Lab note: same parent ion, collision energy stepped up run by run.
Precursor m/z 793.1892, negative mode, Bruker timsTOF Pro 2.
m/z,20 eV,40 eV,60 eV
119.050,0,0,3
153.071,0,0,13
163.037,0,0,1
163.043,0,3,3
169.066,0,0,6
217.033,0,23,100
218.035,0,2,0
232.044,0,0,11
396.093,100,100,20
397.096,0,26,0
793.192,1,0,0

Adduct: [2M-H]-
Peak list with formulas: 232.044 C12H10NO2S-, 217.033 C12H9O2S-, 153.071 C12H9-
Formula: C21H19NO5S
Inferred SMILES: O=C(O)C(Cc1ccc(O)cc1)NS(=O)(=O)c1ccc(-c2ccccc2)cc1
